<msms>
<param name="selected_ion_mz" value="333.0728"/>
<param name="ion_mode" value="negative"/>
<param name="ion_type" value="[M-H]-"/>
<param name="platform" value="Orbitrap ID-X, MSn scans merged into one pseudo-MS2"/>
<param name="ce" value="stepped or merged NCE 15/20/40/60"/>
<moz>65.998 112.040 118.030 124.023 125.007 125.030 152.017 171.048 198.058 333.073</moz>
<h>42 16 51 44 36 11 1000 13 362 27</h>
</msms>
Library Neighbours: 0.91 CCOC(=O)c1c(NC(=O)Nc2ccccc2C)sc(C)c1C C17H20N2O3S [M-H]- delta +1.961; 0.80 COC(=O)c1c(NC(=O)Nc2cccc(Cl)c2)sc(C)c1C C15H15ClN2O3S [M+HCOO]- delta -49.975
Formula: C16H18N2O2S2
Smiles: CCOC(=O)c1c(NC(=S)Nc2ccccc2)sc(C)c1C
